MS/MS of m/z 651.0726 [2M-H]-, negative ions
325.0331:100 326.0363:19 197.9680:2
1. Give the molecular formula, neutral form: C13H14N2O4S2
2. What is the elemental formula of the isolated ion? C26H27N4O8S4-
3. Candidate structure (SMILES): CC1CCC(C(=O)O)N1S(=O)(=O)c1cnc2ccsc2c1
4. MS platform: Bruker timsTOF Pro 2
5. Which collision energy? 20 eV
6. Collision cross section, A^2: 228.7
